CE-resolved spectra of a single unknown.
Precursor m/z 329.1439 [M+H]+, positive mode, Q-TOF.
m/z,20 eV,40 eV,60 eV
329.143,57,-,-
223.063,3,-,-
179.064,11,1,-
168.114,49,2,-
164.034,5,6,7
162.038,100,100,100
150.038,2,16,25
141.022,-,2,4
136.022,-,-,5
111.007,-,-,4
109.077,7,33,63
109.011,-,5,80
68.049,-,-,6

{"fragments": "179.064 C9H11N2S+, 168.114 C8H14N3O+, 162.038 C9H8NS+, 150.038 C8H8NS+, 109.077 C6H9N2+", "formula": "C17H20N4OS", "smiles": "Cc1nn(C)cc1CCC(=O)NCCc1nc2ccccc2s1", "name": "N-[2-(1,3-benzothiazol-2-yl)ethyl]-3-(1,3-dimethyl-1H-pyrazol-4-yl)propanamide"}
